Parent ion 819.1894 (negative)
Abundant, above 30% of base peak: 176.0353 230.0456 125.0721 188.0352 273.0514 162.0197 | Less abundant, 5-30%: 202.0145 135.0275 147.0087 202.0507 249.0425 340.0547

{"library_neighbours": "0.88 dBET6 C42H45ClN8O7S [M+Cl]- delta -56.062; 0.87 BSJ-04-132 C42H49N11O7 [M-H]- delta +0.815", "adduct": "[M+Cl]-", "formula": "C38H37ClN8O7S", "fragments": "230.0456 C12H8NO4-; 176.0353 C9H6NO3-; 125.0721 C6H9N2O-", "groups": "amide, imide, benzene ring, thiophene, aryl chloride", "name": "dBET1", "smiles": "Cc1sc2c(c1C)C(c1ccc(Cl)cc1)=NC(CC(=O)NCCCCNC(=O)COc1cccc3c1C(=O)N(C1CCC(=O)NC1=O)C3=O)c1nnc(C)n1-2", "instrument": "Orbitrap ID-X", "collision_energy": "NCE 60%"}
